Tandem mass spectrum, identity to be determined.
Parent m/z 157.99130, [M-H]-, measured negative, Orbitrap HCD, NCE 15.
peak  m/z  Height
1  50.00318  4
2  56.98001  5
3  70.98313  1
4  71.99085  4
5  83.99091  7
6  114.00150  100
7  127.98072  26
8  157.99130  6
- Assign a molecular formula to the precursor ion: C5H4NO3S-
- Assign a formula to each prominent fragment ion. 127.98072 C4H2NO2S-; 114.00150 C4H4NOS-; 83.99091 C3H2NS-
- Write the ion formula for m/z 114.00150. C4H4NOS-
- Top-ranked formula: C5H5NO3S
- Enter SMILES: O=C(O)c1csc(CO)n1
- What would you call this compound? 2-(hydroxymethyl)thiazole-4-carboxylic acid
